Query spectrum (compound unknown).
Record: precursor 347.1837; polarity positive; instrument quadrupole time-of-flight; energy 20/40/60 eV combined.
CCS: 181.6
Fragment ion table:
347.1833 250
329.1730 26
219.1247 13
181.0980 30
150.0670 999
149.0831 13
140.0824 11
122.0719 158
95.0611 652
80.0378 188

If [M+H]+ is correct, the neutral compound is 347.1837 - 1.0073 = 346.1764 Da.
Of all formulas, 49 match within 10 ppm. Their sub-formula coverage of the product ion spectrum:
C13H23FN6O4 -0.2 ppm, 100%
C16H22N6O3 +3.1 ppm, 100%
C15H26N2O7 +7.0 ppm, 100%
NOTE: C16H22N6O3 and C15H26N2O7 tie on coverage -> reporting C16H22N6O3 (+3.1 ppm, RDBE 9)
Key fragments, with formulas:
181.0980 C9H13N2O2+, loss of C7H10N4O
150.0670 C7H8N3O+, loss of C9H15N3O2
122.0719 C6H8N3+, loss of C10H15N3O3
95.0611 C5H7N2+, loss of C11H16N4O3
80.0378 C4H4N2+, loss of C12H19N4O3
For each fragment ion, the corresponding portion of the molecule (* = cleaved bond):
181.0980 *C1COCC1Oc1cnn(CC)c1
150.0670 *C(=O)c1cnc(N(C)C)cn1
122.0719 *c1cnc(N(C)C)cn1
95.0611 *c1cnn(CC)c1
Answer: 5-(dimethylamino)-N-[(3S,4S)-4-[(1-ethyl-1H-pyrazol-4-yl)oxy]oxolan-3-yl]pyrazine-2-carboxamide; C16H22N6O3; CCn1cc(OC2COCC2NC(=O)c2cnc(N(C)C)cn2)cn1
